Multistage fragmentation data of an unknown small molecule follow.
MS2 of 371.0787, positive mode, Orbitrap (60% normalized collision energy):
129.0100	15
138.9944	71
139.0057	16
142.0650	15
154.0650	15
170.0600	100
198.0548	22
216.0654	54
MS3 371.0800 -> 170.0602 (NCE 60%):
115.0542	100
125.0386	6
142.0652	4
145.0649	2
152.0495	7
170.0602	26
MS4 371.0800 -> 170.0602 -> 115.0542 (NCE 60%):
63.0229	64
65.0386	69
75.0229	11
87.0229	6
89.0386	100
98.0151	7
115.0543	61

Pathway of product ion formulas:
C19H16ClN2O4+ -(C8H8ClNO3)-> C11H8NO+ -(C2HNO)-> C9H7+
adduct: [M+H]+
formula: C19H15ClN2O4
class: Benzoic acids and derivatives
smiles: O=C(NC(Cc1cc(=O)[nH]c2ccccc12)C(=O)O)c1ccc(Cl)cc1
name: rebamipide
